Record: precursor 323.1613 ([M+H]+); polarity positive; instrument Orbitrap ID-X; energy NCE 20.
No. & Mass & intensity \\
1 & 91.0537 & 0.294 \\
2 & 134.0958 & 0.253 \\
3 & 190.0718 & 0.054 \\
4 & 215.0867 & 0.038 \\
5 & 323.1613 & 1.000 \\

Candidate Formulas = C9H19F5N6O (-0.1 ppm), C17H18N6O (-0.6 ppm), C9H22N8O3S (+1.4 ppm), C22H20F2 (+2.2 ppm), C14H19FN6O2 (-4.1 ppm); 20 CHNOPSFCl formulas within 5 ppm
Formula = C17H18N6O
Diagnostic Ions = 91.0537 = benzyl/tropylium
Smiles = Cn1ncc2c(N3CCN(Cc4ccccc4)C(=O)C3)ncnc21
